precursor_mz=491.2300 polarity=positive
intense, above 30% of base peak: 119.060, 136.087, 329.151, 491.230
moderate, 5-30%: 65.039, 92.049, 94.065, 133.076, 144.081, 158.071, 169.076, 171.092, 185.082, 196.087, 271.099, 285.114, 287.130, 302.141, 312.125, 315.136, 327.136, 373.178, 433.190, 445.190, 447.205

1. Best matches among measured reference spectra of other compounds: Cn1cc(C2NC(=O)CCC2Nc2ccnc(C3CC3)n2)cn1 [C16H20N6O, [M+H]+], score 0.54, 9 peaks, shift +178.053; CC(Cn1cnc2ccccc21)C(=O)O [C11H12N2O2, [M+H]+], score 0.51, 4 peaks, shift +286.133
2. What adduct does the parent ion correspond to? [M+H]+
3. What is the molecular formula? C28H26N8O
4. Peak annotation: 447.205 C26H23N8+; 287.130 C18H15N4+; 92.049 C6H6N+
5. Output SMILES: Cc1ccc(-c2ncn(-c3ccc(Nc4nccc(-c5cccc(N6CCOCC6)c5)n4)cc3)n2)cn1
6. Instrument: Orbitrap ID-X, MSn scans merged into one pseudo-MS2
7. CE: merged NCE 20/40/60
